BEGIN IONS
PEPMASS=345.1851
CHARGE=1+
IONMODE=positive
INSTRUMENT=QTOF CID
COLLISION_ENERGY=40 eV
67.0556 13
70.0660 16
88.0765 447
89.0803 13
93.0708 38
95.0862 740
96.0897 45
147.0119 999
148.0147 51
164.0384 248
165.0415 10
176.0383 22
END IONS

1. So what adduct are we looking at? [M+H]+
2. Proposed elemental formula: C16H28N2O4S
3. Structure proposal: CS(=O)(=O)C1(C(=O)NCC2(N3CCOCC3)CCCCC2)CC1
4. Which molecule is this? 1-methanesulfonyl-N-{[1-(morpholin-4-yl)cyclohexyl]methyl}cyclopropane-1-carboxamide
